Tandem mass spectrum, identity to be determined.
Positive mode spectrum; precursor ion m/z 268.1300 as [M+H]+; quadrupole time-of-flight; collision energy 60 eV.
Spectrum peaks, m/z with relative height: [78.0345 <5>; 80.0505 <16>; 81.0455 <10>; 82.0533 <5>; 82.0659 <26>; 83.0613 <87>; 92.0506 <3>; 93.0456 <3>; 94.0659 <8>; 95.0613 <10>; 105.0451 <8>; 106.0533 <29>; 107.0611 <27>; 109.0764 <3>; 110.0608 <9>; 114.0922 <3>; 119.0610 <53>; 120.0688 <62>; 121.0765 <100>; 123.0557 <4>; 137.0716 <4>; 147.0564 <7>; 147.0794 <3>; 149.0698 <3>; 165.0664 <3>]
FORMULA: C12H17N3O4
SMILES: COCCN1C(=O)CC(C(=O)O)C1c1nccn1C
